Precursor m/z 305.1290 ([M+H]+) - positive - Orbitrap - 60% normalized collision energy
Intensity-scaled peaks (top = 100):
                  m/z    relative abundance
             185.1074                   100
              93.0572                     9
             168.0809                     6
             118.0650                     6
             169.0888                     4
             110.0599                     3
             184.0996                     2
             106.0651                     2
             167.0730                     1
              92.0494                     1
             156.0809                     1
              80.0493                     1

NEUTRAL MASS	304.1212
PRECURSOR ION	C19H17N2O2+
FORMULA	C19H16N2O2
RDBE	13
GROUPS	amide, phenol, benzene ring, pyridine
SMILES	O=C(Nc1ccc(Cc2ccncc2)cc1)c1ccccc1O
